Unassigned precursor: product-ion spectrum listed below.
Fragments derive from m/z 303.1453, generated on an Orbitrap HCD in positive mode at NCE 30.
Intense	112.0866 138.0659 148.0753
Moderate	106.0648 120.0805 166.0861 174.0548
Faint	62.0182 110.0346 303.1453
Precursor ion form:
[M+H]+
Theoretical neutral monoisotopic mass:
302.1379
Precursor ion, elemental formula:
C15H19N4O3+
Which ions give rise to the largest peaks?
148.0753 C9H10NO+, 138.0659 C6H8N3O+, 120.0805 C8H10N+, 112.0866 C5H10N3+, 106.0648 C7H8N+
What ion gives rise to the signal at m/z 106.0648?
C7H8N+
Assign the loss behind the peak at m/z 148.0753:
C6H9N3O2
What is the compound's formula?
C15H18N4O3
RDBE:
9
Does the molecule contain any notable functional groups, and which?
carboxylic acid; urea; benzene ring; pyrazole
Proposed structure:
CCn1ccc(NC(=O)Nc2cccc(CCC(=O)O)c2)n1
